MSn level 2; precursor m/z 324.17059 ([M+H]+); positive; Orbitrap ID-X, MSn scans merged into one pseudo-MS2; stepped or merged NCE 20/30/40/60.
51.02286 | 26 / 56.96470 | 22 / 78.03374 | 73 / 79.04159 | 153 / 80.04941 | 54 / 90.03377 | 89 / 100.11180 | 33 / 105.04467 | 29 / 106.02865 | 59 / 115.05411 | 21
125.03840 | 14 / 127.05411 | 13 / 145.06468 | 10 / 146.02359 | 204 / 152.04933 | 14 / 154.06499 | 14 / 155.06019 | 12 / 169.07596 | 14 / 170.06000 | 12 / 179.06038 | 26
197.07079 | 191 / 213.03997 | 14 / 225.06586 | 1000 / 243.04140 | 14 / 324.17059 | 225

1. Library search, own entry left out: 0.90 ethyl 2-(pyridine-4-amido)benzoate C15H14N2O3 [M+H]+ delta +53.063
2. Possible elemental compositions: C19H21N3O2 (-0.2 ppm), C14H22ClN7 (+2.5 ppm), C13H27Cl2N5 (-3.2 ppm); 14 CHNOPSFCl formulas within 5 ppm
3. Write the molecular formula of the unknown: C19H21N3O2
4. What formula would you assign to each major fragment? 225.06586 C13H9N2O2+; 197.07079 C12H9N2O+; 146.02359 C8H4NO2+; 106.02865 C6H4NO+; 90.03377 C6H4N+; 80.04941 C5H6N+; 79.04159 C5H5N+; 78.03374 C5H4N+
5. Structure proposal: O=C(Nc1ccccc1C(=O)NC1CCCCC1)c1ccncc1
